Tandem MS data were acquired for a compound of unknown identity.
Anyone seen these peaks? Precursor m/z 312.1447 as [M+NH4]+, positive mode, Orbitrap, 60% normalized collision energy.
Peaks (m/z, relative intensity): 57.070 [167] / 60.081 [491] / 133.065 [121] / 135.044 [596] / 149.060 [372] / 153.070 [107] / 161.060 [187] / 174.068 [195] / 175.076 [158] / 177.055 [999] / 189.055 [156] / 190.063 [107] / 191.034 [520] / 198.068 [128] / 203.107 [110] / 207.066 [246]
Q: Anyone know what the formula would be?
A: C15H18O6
Q: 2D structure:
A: COc1cc(O)c2c(=O)oc(CC(O)CC(C)O)cc2c1
Q: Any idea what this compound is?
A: 3-(2,4-dihydroxypentyl)-8-hydroxy-6-methoxyisochromen-1-one
